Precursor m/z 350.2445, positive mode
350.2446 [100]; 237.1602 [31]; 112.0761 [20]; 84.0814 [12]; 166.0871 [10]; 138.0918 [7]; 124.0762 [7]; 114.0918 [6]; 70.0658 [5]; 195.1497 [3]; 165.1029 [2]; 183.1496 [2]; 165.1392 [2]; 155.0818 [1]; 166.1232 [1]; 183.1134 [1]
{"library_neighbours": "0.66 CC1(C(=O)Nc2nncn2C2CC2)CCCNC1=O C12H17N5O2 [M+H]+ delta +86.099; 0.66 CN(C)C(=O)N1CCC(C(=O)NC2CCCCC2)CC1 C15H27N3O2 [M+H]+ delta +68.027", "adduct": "[M+H]+", "formula": "C19H31N3O3", "diagnostic_ions": "84.0814 = tetrahydropyridinium (piperidine type)", "smiles": "O=C(NCC1CC1)C1CCCN(C(=O)C2CN(C3CCOCC3)C2)C1", "instrument": "Bruker timsTOF Pro 2", "collision_energy": "20/40/60 eV combined", "ccs": "191.3"}
